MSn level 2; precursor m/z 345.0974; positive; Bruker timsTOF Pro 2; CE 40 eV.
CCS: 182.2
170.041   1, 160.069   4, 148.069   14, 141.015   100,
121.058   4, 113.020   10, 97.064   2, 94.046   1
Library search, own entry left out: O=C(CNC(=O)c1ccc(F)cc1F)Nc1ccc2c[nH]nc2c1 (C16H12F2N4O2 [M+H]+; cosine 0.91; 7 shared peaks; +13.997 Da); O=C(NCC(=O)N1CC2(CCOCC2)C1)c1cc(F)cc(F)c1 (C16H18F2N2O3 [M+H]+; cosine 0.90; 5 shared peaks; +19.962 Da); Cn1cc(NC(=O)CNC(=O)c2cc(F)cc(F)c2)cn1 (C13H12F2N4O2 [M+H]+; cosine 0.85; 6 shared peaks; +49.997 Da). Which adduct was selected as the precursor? [M+H]+. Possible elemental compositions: C12H22Cl2N2O5 (-1.3 ppm), C14H12F4N4O2 (+1.4 ppm), C16H15F3O5 (+8.6 ppm); 101 CHNOPSFCl formulas within 10 ppm. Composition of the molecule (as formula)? C14H12F4N4O2. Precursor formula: C14H13F4N4O2+. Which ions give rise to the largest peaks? 160.069 C6H8F2N3+; 148.069 C5H8F2N3+; 113.020 C6H3F2+. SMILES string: O=C(CNC(=O)c1ccc(F)c(F)c1)Nc1cnn(CC(F)F)c1.
